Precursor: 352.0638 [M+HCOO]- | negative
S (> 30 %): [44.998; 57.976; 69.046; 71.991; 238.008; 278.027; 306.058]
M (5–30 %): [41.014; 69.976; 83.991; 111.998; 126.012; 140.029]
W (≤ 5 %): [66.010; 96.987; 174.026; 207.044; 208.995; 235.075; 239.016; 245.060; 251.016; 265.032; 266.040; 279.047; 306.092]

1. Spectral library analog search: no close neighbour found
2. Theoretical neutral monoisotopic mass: 307.0658
3. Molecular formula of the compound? C13H14ClN5S
4. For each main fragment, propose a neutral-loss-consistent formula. 306.058 C13H13ClN5S-; 279.047 C12H12ClN4S-; 278.027 C11H9ClN5S-; 207.044 C9H8ClN4-; 140.029 C5H6N3S-; 126.012 C6H5ClN-; 71.991 C2H2NS-; 69.976 C2NS-
5. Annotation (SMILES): CCn1c(CNc2ccc(Cl)cc2)nnc1SCC#N
6. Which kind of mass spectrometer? Orbitrap ID-X, MSn scans merged into one pseudo-MS2
7. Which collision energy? stepped or merged NCE 15/20/40/60
